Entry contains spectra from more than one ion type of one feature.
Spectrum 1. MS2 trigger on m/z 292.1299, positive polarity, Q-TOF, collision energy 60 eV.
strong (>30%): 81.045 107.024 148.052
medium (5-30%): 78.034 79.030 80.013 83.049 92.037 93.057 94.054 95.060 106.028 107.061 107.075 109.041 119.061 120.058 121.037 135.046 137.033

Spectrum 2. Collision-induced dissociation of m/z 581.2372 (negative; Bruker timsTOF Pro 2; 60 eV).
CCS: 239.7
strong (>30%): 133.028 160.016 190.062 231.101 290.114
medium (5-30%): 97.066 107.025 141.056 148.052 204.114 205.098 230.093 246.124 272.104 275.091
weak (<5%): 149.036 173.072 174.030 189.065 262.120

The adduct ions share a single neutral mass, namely 291.1226 from 292.1299 as [M+H]+; 291.1222 from 581.2372 as [2M-H]-.
1. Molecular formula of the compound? C14H17N3O4
2. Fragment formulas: from the [2M-H]- precursor, 290.114 C14H16N3O4-, 246.124 C13H16N3O2-, 230.093 C12H12N3O2-, 190.062 C9H8N3O2-, 160.016 C7H2N3O2-
3. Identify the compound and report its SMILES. Cc1noc2ncc(NC(=O)CC(C)(C)CC(=O)O)cc12
